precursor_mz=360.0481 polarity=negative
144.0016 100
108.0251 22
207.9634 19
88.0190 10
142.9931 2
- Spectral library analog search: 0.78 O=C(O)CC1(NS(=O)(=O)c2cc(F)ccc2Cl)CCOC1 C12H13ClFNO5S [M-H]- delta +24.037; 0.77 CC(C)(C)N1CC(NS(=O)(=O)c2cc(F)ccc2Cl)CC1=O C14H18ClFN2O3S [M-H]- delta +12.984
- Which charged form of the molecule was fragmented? [M-H]-
- Deduce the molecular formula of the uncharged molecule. C15H17ClFNO4S
- Can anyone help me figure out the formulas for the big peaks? 144.0016 C6H4ClFN-; 108.0251 C6H3FN-; 88.0190 C6H2N-
- Anyone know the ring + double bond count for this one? 7
- Assign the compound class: Benzene and substituted derivatives / Sulfanilides
- Compound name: ethyl 6-(N-(2-chloro-4-fluorophenyl)sulfamoyl)cyclohex-1-enecarboxylate
- Candidate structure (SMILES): CCOC(=O)C1=CCCCC1S(=O)(=O)Nc1ccc(F)cc1Cl
- Which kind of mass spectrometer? Orbitrap ID-X, MSn scans merged into one pseudo-MS2
- Which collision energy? NCE 15/20/40/60 merged
